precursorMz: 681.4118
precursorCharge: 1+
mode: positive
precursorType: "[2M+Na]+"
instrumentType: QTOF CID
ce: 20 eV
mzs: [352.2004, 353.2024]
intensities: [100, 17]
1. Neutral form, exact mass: 329.2103
2. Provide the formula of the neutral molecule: C19H27N3O2
3. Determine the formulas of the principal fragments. 352.2004 C19H27N3NaO2+
